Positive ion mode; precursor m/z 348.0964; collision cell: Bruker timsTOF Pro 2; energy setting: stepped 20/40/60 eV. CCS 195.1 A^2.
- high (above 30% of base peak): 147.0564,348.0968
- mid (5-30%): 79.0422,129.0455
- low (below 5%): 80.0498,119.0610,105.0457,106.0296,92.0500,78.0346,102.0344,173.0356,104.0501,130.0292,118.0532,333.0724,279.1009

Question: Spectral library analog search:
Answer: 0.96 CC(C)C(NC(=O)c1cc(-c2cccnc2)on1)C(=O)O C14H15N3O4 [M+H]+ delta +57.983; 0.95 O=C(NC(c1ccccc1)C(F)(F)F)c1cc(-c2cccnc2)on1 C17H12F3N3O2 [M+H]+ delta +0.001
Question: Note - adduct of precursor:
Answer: [M+H]+
Question: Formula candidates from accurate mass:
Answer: C20H14FN3S (-0.4 ppm), C17H12F3N3O2 (+2.8 ppm), C13H19FN3O3PS (+6.5 ppm); 89 CHNOPSFCl formulas within 10 ppm
Question: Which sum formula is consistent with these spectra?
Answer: C17H12F3N3O2
Question: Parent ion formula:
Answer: C17H13F3N3O2+
Question: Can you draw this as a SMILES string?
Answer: Cc1cc(NC(=O)c2cc(-c3cccnc3)on2)cc(C(F)(F)F)c1
Question: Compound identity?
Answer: N-[3-methyl-5-(trifluoromethyl)phenyl]-5-(pyridin-3-yl)-1,2-oxazole-3-carboxamide
